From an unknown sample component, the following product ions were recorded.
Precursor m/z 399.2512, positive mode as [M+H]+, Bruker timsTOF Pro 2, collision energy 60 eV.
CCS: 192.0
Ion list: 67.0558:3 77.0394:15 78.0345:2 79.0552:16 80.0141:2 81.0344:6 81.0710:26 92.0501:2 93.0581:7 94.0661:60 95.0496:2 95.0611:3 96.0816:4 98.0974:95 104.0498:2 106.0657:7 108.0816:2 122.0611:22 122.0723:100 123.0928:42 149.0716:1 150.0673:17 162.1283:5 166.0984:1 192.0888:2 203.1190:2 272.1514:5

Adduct [M+H]+ -> M = 399.2512 - 1.0073 = 398.2439 Da
formula_candidates=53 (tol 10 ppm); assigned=C21H30N6O2; error=+2.3 ppm; rdbe=10
Candidate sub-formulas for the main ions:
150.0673 C7H8N3O+, loss of C14H23N3O
123.0928 C7H11N2+, loss of C14H20N4O2
122.0723 C6H8N3+, loss of C15H23N3O2
122.0611 C7H8NO+, loss of C14H23N5O
98.0974 C6H12N+, loss of C15H19N5O2
94.0661 C6H8N+, loss of C15H23N5O2
81.0710 C6H9+, loss of C15H22N6O2
79.0552 C6H7+, loss of C15H24N6O2
77.0394 C6H5+, loss of C15H26N6O2
Interpreted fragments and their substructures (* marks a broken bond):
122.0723 *C1CCc2nnn(*)c2C1
122.0611 *C(=O)NC1(*)CCCCC1
98.0974 *NC1(*)CCCCC1
94.0661 *NC1(*)CCCCC1
Note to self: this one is CC(=O)NC1(c2noc(C3CCc4nnn(C5CCCC5)c4C3)n2)CCCCC1, C21H30N6O2.
